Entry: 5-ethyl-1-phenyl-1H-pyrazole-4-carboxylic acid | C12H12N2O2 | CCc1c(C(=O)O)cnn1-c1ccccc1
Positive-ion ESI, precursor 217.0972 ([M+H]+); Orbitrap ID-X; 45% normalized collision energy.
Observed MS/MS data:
mass = [145.0756,118.0647,132.0804,173.1071,91.0538,158.0834,217.0969,171.0551]
I = [100,69,47,46,38,36,34,26]
ion = ["C9H9N2+","","","C11H13N2+","","C10H10N2+","C12H13N2O2+","C10H7N2O+"]
